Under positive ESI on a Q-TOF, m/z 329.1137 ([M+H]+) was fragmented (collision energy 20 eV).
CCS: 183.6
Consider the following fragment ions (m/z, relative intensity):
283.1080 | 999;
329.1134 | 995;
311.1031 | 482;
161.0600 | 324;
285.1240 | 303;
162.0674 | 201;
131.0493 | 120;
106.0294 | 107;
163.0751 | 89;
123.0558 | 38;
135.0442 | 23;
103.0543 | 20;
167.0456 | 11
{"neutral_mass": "328.1059", "candidate_formulas": "C18H20N2S2 (-1.1 ppm), C17H16N2O5 (+1.5 ppm), C12H22F2N2O2S2 (-8.1 ppm); 67 CHNOPSFCl formulas within 10 ppm", "formula": "C17H16N2O5", "precursor_ion": "C17H17N2O5+", "smiles": "COc1cccc2c1OCC(NC(=O)c1ccc(C(=O)O)nc1)C2"}
